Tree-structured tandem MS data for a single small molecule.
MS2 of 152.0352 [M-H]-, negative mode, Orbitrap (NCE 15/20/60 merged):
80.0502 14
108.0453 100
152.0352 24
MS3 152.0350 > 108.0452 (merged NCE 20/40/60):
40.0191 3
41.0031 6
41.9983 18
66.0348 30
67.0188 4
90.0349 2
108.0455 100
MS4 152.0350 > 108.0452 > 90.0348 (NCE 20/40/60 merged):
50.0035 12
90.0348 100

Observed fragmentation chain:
C7H6NO3- -(CO2)-> C6H6NO- -(H2O)-> C6H4N-
Q: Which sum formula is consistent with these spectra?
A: C7H7NO3
Q: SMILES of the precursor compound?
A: Cc1cc(C(=O)O)cc(=O)[nH]1
